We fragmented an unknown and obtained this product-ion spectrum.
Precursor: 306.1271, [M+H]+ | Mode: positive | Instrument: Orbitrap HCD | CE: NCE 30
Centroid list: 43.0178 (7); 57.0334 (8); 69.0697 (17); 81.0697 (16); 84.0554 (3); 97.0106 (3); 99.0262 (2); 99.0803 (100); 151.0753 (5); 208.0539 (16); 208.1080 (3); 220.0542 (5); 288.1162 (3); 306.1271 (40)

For [M+H]+ the neutral molecule weighs 306.1271 - 1.0073 = 305.1198.
Elemental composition C15H19N3O2S (+0.1 ppm, RDBE 8), picked from 20 formulas within 5 ppm.
Annotated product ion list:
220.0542 C10H10N3OS+, loss of C5H10O
208.0539 C9H10N3OS+, loss of C6H10O
99.0803 C6H11O+, loss of C9H9N3OS
81.0697 C6H9+, loss of C9H11N3O2S
69.0697 C5H9+, loss of C10H11N3O2S
57.0334 C3H5O+, loss of C12H15N3OS
43.0178 C2H3O+, loss of C13H17N3OS
Bond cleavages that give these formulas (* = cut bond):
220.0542 *Cn1cc(NC(=O)Cc2cccs2)cn1
208.0539 *n1cc(NC(=O)Cc2cccs2)cn1
99.0803 *CC1CCOCC1
What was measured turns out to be C1CC(Cn2cc(NC(=O)Cc3cccs3)cn2)CCO1, i.e. C15H19N3O2S.
